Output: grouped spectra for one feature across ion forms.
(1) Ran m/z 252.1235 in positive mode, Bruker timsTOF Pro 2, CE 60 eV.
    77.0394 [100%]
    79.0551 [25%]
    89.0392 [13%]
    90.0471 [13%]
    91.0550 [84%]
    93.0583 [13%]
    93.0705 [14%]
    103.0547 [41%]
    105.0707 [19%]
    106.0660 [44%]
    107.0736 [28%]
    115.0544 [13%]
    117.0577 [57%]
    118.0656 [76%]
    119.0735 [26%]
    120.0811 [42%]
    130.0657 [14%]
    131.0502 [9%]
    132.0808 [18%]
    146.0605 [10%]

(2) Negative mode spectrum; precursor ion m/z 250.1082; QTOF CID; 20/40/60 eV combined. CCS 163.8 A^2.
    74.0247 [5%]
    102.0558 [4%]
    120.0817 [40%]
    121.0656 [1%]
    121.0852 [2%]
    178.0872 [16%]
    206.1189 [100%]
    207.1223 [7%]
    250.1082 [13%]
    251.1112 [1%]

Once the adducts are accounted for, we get 251.1162 from 252.1235 as [M+H]+, 251.1155 from 250.1082 as [M-H]-.
State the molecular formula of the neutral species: C13H17NO4
Which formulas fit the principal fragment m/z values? from the [M-H]- precursor, 206.1189 C12H16NO2-; 178.0872 C10H12NO2-; 120.0817 C8H10N-; 102.0558 C4H8NO2-; 74.0247 C2H4NO2-
What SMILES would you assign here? CCOCC(=O)Nc1cc(C(=O)O)c(C)cc1C
Substance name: 5-(2-ethoxyacetamido)-2,4-dimethylbenzoic acid
